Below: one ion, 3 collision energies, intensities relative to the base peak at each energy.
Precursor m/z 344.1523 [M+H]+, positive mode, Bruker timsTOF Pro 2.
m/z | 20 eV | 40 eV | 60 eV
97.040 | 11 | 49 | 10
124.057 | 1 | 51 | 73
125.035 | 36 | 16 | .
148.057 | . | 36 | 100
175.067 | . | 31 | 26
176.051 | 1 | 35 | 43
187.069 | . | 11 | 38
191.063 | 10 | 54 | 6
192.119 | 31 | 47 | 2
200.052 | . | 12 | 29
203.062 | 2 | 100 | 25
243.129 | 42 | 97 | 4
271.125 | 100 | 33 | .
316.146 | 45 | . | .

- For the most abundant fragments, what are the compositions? 192.119 C12H15FN+, 176.051 C10H7FNO+, 148.057 C9H7FN+, 124.057 C7H7FN+
- Neutral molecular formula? C17H18FN5O2
- Top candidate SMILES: NC(=O)Cn1cc(C(=O)N2CC3(CCCC3)c3c(F)cccc32)nn1
